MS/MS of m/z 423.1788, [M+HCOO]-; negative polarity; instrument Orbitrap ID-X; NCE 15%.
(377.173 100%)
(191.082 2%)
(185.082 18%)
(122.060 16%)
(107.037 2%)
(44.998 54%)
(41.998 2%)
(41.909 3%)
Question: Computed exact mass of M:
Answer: 378.1804
Question: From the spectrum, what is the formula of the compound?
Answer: C20H22N6O2
Question: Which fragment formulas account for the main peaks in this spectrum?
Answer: 377.173 C20H21N6O2-; 122.060 C7H8NO-
Question: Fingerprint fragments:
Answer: 41.998 = cyanate
Question: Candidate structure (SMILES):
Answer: COc1ccccc1NC(=O)NCCn1nc(-c2cnccn2)cc1C1CC1
